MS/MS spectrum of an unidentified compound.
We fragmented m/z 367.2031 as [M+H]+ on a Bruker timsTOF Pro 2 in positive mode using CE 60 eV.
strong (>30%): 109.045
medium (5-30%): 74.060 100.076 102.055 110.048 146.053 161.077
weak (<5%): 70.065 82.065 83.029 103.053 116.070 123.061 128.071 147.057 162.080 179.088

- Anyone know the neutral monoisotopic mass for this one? 366.1955
- PRECURSOR_FORMULA: C19H28FN2O4+
- Annotate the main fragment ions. 146.053 C10H7F+, 109.045 C7H6F+, 74.060 C3H8NO+
- Can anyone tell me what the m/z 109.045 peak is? C7H6F+
- The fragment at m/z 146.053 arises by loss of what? C9H21N2O4
- Give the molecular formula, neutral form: C19H27FN2O4
- Rings/DBs: 7
- Elucidated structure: C(C)(CC(=O)N1CCOC(CN(C)CC(=O)O)C1)Cc1cccc(F)c1
- What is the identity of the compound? 2-[({4-[4-(3-fluorophenyl)-3-methylbutanoyl]morpholin-2-yl}methyl)(methyl)amino]acetic acid
